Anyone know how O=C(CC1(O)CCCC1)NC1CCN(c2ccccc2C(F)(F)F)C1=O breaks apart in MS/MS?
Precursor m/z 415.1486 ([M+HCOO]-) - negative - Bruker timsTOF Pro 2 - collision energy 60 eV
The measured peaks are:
{84.045 [0.26] "C4H6NO-"; 96.008 [0.04] "C4H2NO2-"; 112.040 [1.00] "C5H6NO2-"; 124.040 [0.04] "C6H6NO2-"; 126.035 [0.05] "C9H4N-"; 134.042 [0.06] "C8H5FN-"; 145.028 [0.04] "C7H4F3-"; 160.038 [0.72] "C7H5F3N-"; 181.077 [0.05]; 186.053 [0.39] "C9H7F3N-"}
CCS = 192.1
